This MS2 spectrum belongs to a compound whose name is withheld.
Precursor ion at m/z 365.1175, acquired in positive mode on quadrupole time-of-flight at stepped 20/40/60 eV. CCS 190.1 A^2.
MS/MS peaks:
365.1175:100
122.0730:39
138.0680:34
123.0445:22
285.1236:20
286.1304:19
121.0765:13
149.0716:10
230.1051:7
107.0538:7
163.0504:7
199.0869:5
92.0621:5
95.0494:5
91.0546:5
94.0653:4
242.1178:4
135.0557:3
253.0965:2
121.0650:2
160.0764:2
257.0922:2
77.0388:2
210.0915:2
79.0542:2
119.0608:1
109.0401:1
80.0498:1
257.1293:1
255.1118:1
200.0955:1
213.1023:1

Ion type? [M+H]+. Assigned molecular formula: C17H20N2O5S. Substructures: amide; methoxy; benzene ring; pyridine. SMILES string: c1cc(NC(=O)C(C)S(C)(=O)=O)cnc1Oc1ccc(C)cc1OC.
